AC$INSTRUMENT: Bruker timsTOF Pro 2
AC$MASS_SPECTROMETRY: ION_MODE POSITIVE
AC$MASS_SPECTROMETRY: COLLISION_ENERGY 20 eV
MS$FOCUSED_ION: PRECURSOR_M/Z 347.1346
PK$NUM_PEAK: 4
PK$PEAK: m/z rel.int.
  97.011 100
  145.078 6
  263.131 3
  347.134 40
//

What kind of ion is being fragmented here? [M+H]+. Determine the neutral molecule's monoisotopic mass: 346.1264. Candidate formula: C17H19FN4OS. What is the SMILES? Cn1cc(C#N)cc1C(=O)NCC1CC(F)CN1Cc1cccs1.
